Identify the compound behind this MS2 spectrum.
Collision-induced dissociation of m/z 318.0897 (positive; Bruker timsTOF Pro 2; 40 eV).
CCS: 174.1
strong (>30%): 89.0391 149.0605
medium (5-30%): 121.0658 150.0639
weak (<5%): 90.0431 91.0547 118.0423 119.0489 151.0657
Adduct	[M+H]+
Formula	C17H16ClNO3
Smiles	COCc1ccc(C(=O)N2CCOc3c(Cl)cccc32)cc1
